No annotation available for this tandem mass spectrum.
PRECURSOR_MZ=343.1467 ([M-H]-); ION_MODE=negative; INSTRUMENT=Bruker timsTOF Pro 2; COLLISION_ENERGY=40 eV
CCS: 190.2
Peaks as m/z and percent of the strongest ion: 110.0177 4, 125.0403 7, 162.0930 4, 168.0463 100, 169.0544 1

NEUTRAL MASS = 344.1536
PRECURSOR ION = C19H20FN2O3-
FRAGMENTS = 168.0463 C8H7FNO2-, 125.0403 C7H6FO-, 110.0177 C6H3FO-
FORMULA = C19H21FN2O3
RDBE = 10
GROUPS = amide; methoxy; benzene ring; aryl fluoride
SMILES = c1(NC(=O)C(C)C)ccc(CNC(=O)c2ccc(F)c(OC)c2)cc1
